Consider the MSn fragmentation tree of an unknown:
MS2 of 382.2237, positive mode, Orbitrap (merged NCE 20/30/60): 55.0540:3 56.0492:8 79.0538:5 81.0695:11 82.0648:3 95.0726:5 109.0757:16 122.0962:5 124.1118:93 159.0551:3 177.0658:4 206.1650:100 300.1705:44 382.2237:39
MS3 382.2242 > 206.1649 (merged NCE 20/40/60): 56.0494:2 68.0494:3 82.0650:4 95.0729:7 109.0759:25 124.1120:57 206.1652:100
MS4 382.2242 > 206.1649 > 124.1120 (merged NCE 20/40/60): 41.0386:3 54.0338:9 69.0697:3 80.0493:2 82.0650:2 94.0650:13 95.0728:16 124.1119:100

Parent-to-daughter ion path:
C21H28N5O2+ -(C9H8N2O2)-> C12H20N3+ -(C4H6N2)-> C8H14N+
Q: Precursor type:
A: [M+H]+
Q: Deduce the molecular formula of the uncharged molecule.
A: C21H27N5O2
Q: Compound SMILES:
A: COc1ccc2c(=O)n(CC3CCN(CCn4cc(C)cn4)CC3)cnc2c1
